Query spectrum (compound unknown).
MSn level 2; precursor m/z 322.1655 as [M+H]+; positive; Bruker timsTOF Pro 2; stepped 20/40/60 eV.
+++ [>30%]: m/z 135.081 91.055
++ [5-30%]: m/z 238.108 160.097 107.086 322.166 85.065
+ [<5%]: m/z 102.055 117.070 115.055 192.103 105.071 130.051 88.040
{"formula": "C17H23NO5", "name": "2-[2-(3-methylphenoxy)-N-(oxan-4-yl)propanamido]acetic acid", "smiles": "Cc1cccc(OC(C)C(=O)N(CC(=O)O)C2CCOCC2)c1"}
